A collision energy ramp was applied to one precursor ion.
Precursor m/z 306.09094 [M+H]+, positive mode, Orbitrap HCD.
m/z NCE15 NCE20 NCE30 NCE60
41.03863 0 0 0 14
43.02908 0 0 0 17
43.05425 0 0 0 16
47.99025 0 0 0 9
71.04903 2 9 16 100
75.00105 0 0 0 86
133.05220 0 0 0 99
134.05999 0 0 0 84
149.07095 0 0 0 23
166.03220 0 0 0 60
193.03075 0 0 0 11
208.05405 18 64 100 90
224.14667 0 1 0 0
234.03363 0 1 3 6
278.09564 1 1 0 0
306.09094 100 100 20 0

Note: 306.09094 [C14H16N3O3S+] is the top peak at low CE, replaced by 71.04903 [C4H7O+] once the energy is high.
Q: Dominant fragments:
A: 208.05405 C9H10N3OS+; 71.04903 C4H7O+; 43.05425 C3H7+; 41.03863 C3H5+
Q: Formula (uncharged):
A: C14H15N3O3S
Q: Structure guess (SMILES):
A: c1(-c2nnc(NC(=O)C3CCCO3)s2)ccc(OC)cc1
